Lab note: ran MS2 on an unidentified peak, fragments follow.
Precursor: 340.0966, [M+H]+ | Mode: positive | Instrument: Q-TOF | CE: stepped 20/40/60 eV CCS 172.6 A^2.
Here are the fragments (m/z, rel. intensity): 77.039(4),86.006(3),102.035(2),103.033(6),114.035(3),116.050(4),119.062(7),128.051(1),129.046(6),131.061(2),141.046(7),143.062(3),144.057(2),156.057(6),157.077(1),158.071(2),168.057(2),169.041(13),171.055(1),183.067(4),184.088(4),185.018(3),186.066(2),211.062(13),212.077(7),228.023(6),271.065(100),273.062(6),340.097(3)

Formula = C15H13N7OS
Smiles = n1cncn1CCSc1nc2c(cnn2-c2ccccc2)c(=O)[nH]1
